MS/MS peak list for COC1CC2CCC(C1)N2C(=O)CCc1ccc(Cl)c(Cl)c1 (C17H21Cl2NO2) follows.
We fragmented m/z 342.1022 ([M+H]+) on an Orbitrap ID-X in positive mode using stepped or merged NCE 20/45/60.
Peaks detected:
MZ | Height
--- | ---
67.054 | 14
68.049 | 49
81.070 | 3
84.081 | 13
91.054 | 16
93.070 | 15
95.049 | 5
108.081 | 5
110.096 | 7
123.080 | 11
137.015 | 3
140.107 | 13
142.123 | 5
158.976 | 10
172.992 | 13
342.102 | 100
